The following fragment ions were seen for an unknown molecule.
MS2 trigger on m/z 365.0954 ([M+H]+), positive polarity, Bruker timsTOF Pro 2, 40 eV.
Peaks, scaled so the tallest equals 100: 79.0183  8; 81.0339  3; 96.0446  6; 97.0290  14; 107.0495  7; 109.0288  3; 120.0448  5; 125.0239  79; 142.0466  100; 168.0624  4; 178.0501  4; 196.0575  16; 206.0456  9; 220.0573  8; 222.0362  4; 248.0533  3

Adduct [M+H]+ -> M = 365.0954 - 1.0073 = 364.0881 Da
Formula: C17H14F2N2O5, +2.9 ppm, RDBE 11 (one of 136 candidates at 10 ppm).
Fragment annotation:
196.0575 C10H8F2NO+, loss of C7H7NO4
142.0466 C7H6F2N+, loss of C10H9NO5
120.0448 C7H6NO+, loss of C10H9F2NO4
96.0446 C5H6NO+, loss of C12H9F2NO4
79.0183 C5H3O+, loss of C12H12F2N2O4
We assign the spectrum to 5-({[1-(2,4-difluorophenyl)-5-oxopyrrolidin-3-yl]formamido}methyl)furan-2-carboxylic acid, formula C17H14F2N2O5, SMILES O=C(O)c1ccc(CNC(=O)C2CC(=O)N(c3ccc(F)cc3F)C2)o1.
